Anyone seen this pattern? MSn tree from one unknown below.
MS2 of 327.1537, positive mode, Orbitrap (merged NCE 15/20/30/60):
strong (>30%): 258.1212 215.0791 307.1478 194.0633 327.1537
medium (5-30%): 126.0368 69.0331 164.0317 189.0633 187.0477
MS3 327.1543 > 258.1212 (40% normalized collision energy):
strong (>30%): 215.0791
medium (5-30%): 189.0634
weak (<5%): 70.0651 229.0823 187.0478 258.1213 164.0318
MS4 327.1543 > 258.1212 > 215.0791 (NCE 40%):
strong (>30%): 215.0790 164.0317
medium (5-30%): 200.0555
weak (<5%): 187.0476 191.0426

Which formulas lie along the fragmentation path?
C14H18F3N6+ -(C2H3N3)-> C12H15F3N3+ -(C2H5N)-> C10H10F3N2+
Question: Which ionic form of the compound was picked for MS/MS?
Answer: [M+H]+
Question: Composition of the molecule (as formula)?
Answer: C14H17F3N6
Question: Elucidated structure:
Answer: FC(F)(F)c1ccc(N2CCN(CCn3ccnn3)CC2)nc1
